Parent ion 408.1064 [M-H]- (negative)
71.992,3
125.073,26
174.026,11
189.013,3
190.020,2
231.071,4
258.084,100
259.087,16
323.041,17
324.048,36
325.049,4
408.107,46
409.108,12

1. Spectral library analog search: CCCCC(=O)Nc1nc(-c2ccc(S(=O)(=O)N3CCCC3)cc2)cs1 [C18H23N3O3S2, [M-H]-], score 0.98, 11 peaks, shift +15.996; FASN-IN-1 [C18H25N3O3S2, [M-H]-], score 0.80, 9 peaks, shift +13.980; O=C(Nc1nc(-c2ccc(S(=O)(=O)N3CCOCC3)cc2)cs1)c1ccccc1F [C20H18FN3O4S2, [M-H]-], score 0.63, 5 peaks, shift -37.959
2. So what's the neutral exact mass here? 409.1130
3. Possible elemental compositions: C18H23N3O4S2 (+1.7 ppm), C15H27ClF3NO2S2 (+3.2 ppm), C14H19N9O2S2 (+8.2 ppm); 178 CHNOPSFCl formulas within 10 ppm
4. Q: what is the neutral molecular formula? C18H23N3O4S2
5. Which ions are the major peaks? 324.048 C13H14N3O3S2-
6. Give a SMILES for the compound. CC(C)CC(=O)Nc1nc(-c2ccc(S(=O)(=O)N3CCOCC3)cc2)cs1
7. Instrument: Bruker timsTOF Pro 2
8. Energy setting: 40 eV
9. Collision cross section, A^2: 207.6
